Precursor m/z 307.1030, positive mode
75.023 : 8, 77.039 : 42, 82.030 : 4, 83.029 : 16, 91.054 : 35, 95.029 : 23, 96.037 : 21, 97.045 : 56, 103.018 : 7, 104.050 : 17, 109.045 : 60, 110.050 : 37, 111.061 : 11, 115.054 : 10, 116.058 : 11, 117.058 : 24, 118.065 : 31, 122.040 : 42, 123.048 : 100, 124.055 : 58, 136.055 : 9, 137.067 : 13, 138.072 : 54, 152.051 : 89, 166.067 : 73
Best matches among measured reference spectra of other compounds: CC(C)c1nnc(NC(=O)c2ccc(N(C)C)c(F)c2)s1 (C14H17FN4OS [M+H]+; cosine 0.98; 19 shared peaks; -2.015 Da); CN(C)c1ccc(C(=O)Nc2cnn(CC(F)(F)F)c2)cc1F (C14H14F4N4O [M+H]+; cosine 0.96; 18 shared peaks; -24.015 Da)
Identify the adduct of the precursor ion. [M+H]+
What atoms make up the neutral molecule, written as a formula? C14H15FN4OS
Which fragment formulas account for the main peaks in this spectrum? 166.067 C9H9FNO+; 152.051 C8H7FNO+; 138.072 C8H9FN+; 124.055 C7H7FN+; 123.048 C7H6FN+; 109.045 C7H6F+; 97.045 C6H6F+; 77.039 C6H5+
List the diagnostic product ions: 109.045 = fluorobenzyl, 77.039 = phenyl
Annotated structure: CN(C)c1ccc(C(=O)Nc2nnc(C3CC3)s2)cc1F
Instrument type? Bruker timsTOF Pro 2
Which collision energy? 60 eV
Collision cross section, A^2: 172.3
